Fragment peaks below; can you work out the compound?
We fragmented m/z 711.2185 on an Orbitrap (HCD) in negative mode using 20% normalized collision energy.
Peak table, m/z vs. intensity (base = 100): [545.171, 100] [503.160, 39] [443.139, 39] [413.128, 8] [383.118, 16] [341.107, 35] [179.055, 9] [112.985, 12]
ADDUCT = [M+HCOO]-
NEUTRAL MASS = 666.2219
PRECURSOR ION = C25H43O23-
FRAGMENTS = 545.171 C20H33O17-, 503.160 C18H31O16-, 443.139 C16H27O14-, 383.118 C14H23O12-, 341.107 C12H21O11-
FORMULA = C24H42O21
RDBE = 4
CLASS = Organic oxygen compounds > Organooxygen compounds > Carbohydrates and carbohydrate conjugates
NP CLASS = Carbohydrates / Saccharides
GROUPS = alcohol, glycoside
NAME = Isomaltotetraose
SMILES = OCC1OC(OCC2OC(OCC3OC(OCC4OC(O)C(O)C(O)C4O)C(O)C(O)C3O)C(O)C(O)C2O)C(O)C(O)C1O
